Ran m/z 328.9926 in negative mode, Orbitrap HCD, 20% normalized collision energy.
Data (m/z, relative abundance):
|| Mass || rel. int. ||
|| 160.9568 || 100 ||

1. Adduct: [M-H]-
2. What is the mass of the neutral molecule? 329.9997
3. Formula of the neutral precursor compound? C13H12Cl2N2O2S
4. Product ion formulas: 160.9568 C6H3Cl2O-
5. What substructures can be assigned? amide, benzene ring, thiazole, aryl chloride
6. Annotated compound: 4-(2,4-dichlorophenoxy)-N-(1,3-thiazol-2-yl)butanamide
7. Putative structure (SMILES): O=C(CCCOc1ccc(Cl)cc1Cl)Nc1nccs1
